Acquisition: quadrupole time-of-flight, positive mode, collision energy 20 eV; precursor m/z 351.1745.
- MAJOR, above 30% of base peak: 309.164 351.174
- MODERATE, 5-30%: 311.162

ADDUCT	[M+H]+
NEUTRAL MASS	350.1664
CANDIDATE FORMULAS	C18H26N2O3S (+2.3 ppm), C15H25ClF2N4O (-3.6 ppm), C16H28FO5P (+4.0 ppm), C20H24F2O3 (-6.1 ppm), C19H27O4P (+7.2 ppm); 54 CHNOPSFCl formulas within 10 ppm
FORMULA	C18H26N2O3S
GROUPS	amide, sulfonamide, benzene ring, piperazine
SMILES	CC(=O)N1CCN(S(=O)(=O)c2ccc(C3CCCCC3)cc2)CC1
